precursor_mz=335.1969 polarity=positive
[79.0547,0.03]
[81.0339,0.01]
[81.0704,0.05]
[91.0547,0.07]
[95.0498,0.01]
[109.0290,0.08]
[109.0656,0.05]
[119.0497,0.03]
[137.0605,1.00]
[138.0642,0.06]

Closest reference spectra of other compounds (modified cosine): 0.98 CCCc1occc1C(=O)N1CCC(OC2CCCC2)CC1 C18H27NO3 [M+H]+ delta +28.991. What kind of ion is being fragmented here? [M+H]+. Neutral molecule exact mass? 334.1893. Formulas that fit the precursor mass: C18H32ClFS (-0.3 ppm), C18H26N2O4 (+1.1 ppm), C16H28F2N2OS (+1.7 ppm), C21H25F3 (-3.6 ppm); 28 CHNOPSFCl formulas within 10 ppm. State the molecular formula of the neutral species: C18H26N2O4. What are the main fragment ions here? 137.0605 C8H9O2+; 109.0290 C6H5O2+; 91.0547 C7H7+. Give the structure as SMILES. C1CN(C(=O)c2ccoc2CCC)CCC1C1OCCC1C(N)=O. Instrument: Bruker timsTOF Pro 2. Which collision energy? 40 eV. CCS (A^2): 176.1.
